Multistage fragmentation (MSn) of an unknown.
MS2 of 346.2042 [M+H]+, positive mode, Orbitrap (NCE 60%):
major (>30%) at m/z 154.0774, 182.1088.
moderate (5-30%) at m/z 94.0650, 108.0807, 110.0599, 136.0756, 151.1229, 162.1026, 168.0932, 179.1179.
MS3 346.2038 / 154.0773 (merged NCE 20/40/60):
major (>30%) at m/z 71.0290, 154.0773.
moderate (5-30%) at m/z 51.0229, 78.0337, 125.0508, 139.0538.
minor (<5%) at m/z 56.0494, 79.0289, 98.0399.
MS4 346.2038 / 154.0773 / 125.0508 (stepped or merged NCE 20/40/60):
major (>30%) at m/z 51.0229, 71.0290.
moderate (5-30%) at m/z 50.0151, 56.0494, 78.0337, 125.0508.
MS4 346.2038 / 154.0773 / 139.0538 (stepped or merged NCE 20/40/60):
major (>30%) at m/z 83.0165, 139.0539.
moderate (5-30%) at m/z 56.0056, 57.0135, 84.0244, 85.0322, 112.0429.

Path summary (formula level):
C18H25FN5O+, minus C11H16N2O gives C7H9FN3+, minus CH3N gives C6H6FN2+
C18H25FN5O+, minus C11H16N2O gives C7H9FN3+, minus CH3 gives C6H6FN3+
Q: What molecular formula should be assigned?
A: C18H24FN5O
Q: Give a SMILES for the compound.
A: CCc1ncnc(N2CCCN(Cc3ccn(C)c(=O)c3)CC2)c1F
